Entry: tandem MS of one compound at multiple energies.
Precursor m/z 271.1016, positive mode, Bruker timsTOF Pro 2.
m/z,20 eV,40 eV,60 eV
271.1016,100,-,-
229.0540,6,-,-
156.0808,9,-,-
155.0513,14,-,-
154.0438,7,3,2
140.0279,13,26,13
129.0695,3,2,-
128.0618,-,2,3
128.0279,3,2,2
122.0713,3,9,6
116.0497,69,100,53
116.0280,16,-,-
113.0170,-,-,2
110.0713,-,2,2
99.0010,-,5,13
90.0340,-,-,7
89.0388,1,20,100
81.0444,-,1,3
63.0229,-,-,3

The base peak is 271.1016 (C14H15N4S+) when the collision energy is low and 89.0388 (C7H5+) when it is high.
Question: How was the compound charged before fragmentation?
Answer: [M+H]+
Question: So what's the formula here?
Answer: C14H14N4S
Question: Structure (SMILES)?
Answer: C=CCn1c(C)nnc1SCc1cccc(C#N)c1
